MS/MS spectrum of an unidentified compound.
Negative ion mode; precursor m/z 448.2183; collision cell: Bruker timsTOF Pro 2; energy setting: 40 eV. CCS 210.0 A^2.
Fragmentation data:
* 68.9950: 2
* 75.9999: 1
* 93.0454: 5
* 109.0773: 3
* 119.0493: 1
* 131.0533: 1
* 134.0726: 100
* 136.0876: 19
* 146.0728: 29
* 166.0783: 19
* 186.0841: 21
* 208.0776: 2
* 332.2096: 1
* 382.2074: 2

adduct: [M+HCOO]-
formula: C18H28F3N5O2
smiles: Cc1nn(C)c(C)c1C(NC(=O)NC1CCN(C(=O)C(C)C)CC1)C(F)(F)F
